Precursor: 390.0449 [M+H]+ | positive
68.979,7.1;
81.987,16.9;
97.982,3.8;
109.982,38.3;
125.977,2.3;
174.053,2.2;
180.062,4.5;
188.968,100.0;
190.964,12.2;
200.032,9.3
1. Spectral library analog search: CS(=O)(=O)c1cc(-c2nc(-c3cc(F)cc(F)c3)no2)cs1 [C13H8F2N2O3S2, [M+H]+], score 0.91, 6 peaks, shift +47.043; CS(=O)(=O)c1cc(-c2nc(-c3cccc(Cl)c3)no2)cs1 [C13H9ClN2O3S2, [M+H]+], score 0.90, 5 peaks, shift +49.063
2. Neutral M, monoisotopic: 389.0367
3. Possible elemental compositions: C16H14F3NO3S2 (+2.3 ppm), C11H12F5N5OS2 (-7.0 ppm), C15H8FN5O7 (-8.1 ppm); 191 CHNOPSFCl formulas within 10 ppm
4. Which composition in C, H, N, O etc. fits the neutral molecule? C16H14F3NO3S2
5. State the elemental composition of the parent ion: C16H15F3NO3S2+
6. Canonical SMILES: CS(=O)(=O)c1cc(C(=O)N2CCCc3c2cccc3C(F)(F)F)cs1
7. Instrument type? Bruker timsTOF Pro 2
8. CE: 60 eV
9. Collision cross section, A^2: 181.1
